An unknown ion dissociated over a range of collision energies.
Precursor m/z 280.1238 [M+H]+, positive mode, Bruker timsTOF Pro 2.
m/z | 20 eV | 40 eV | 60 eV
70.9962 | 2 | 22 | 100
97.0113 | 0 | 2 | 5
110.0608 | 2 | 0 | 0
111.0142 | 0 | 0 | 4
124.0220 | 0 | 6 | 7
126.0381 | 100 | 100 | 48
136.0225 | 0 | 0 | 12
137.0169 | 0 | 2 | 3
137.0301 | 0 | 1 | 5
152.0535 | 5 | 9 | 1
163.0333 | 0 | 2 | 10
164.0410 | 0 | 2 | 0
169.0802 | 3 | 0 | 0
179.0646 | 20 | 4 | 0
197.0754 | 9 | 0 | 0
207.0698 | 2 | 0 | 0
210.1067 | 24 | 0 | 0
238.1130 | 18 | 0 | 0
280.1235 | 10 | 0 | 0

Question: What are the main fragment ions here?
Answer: 238.1130 C10H16N5S+, 126.0381 C6H8NS+
Question: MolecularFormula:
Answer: C12H17N5OS
Question: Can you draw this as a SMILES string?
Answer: CCc1nc(Cn2cc(CN(C)C(C)=O)nn2)cs1
